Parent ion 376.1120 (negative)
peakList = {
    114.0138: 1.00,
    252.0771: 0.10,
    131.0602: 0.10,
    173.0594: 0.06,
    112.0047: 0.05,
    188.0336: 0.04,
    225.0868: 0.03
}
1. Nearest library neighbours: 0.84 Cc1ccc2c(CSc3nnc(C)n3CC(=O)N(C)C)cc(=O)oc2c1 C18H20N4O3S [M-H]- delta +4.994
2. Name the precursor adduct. [M-H]-
3. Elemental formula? C21H19N3O2S
4. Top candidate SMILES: Cc1ccc2c(CSc3nnc(C)n3Cc3ccccc3)cc(=O)oc2c1
5. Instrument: Bruker timsTOF Pro 2
6. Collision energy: 40 eV
7. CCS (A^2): 184.3
